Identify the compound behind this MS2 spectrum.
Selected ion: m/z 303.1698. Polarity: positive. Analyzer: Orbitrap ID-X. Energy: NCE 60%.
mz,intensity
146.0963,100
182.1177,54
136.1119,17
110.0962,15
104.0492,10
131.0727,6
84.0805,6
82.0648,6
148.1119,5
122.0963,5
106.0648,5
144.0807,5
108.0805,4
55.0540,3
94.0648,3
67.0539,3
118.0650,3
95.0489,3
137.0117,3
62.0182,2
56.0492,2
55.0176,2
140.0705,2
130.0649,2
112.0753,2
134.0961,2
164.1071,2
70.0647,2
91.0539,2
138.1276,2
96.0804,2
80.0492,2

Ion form [M+H]+; neutral M computed as 303.1698 - 1.0073 = 302.1625.
Candidates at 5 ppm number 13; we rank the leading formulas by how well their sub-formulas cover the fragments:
C17H22N2O3 -1.7 ppm, 98%
C10H22N8OS -4.0 ppm, 97%
C11H23N6O2P +1.7 ppm, 96%
C10H19FN8O2 +3.4 ppm, 96%
C15H24F2N2S -1.0 ppm, 73%
Going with C17H22N2O3 here - most fragments fit it, -1.7 ppm off, RDBE 8.
Can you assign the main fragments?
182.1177 C10H16NO2+, loss of C7H7NO
146.0963 C10H12N+, loss of C7H11NO3
136.1119 C9H14N+, loss of C8H9NO3
110.0962 C7H12N+, loss of C10H11NO3
104.0492 C7H6N+, loss of C10H17NO3
Formula C17H22N2O3 - structure O=C(O)C1CCCN(C2CCCN(c3ccccc3)C2=O)C1.
